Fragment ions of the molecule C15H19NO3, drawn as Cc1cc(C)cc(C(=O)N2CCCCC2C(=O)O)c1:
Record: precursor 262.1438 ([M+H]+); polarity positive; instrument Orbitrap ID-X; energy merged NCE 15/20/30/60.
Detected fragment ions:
79.054 14 C6H7+
84.081 10 C5H10N+
103.054 8 C8H7+
105.070 46 C8H9+
123.080 21
133.065 100 C9H9O+
216.139 4 C14H18NO+
262.144 17 C15H20NO3+
